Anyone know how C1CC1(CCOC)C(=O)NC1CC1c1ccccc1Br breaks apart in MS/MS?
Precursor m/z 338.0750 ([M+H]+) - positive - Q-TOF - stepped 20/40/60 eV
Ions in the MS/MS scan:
strong (>30%): 85.066 [C5H9O+] 115.055 [C9H7+] 116.063 [C9H8+] 127.076 [C7H11O2+] 306.049 [C15H17BrNO+]
medium (5-30%): 95.050 [C6H7O+] 194.981 [C9H8Br+] 338.076 [C16H21BrNO2+]
